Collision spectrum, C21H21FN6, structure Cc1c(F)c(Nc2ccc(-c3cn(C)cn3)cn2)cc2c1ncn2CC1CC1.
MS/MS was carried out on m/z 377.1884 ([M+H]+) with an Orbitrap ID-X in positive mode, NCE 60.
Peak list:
strong (>30%): 303.135 [C17H15N6+] 302.127 [C17H14N6+] 315.135 [C18H15N6+] 173.082 [C9H9N4+] 146.071 [C8H8N3+] 55.054 [C4H7+]
medium (5-30%): 307.110 [C16H12FN6+] 301.120 [C17H13N6+] 105.045 321.126 [C17H14FN6+] 288.112 [C16H12N6+] 316.143 [C18H16N6+] 323.141 [C17H16FN6+] 132.056 119.060 357.182 [C21H21N6+] 335.141 [C18H16FN6+] 158.071 [C9H8N3+] 178.078 [C9H9FN3+] 341.151 [C20H17N6+]
